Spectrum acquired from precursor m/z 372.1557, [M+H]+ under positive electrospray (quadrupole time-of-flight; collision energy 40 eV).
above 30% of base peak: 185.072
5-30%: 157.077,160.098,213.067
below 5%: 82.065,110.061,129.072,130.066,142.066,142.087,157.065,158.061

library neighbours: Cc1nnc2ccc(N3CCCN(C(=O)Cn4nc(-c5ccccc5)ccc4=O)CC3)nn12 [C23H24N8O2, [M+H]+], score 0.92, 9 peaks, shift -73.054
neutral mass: 371.1481
formula: C19H21N3O5
name: methyl 5-hydroxy-1-[2-(6-oxo-3-phenyl-1,6-dihydropyridazin-1-yl)acetyl]piperidine-3-carboxylate
smiles: COC(=O)C1CC(O)CN(C(=O)Cn2nc(-c3ccccc3)ccc2=O)C1
